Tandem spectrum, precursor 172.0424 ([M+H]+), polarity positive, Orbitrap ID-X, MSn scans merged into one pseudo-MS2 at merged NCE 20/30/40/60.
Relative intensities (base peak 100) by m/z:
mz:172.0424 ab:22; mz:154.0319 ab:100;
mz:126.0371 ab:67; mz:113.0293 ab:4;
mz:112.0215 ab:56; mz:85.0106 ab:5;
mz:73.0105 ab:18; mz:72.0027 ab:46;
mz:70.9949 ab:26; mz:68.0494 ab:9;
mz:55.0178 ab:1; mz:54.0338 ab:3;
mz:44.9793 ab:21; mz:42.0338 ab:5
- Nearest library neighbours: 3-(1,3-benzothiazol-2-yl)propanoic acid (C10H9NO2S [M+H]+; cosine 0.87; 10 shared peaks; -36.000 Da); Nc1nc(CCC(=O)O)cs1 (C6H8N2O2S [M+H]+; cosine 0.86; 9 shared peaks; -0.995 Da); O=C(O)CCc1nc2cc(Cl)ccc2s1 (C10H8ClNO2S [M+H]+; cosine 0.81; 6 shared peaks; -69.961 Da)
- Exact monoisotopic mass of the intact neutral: 171.0354
- Which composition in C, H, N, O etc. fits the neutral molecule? C7H9NO2S
- Fragmentation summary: 154.0319 C7H8NOS+; 126.0371 C6H8NS+; 112.0215 C5H6NS+
- Parent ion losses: H2O (water) to 154.0319, CH2O2 (formic acid (or H2O + CO)) to 126.0371, C2H4O2 (acetic acid) to 112.0215
- Annotated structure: Cc1csc(CCC(=O)O)n1
- Compound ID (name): 3-(4-methyl-1,3-thiazol-2-yl)propanoic acid
